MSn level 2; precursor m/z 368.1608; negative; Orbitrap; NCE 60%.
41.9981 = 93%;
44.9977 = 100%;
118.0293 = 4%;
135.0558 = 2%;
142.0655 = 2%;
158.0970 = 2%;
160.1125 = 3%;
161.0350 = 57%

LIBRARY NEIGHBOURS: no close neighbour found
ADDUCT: [M+HCOO]-
FORMULA: C19H21N3O2
FRAGMENTS: 161.0350 C8H5N2O2-, 118.0293 C7H4NO-, 41.9981 CNO-
SMILES: CC1(C)CN(C(=O)Nc2cccc(C(N)=O)c2)C1c1ccccc1
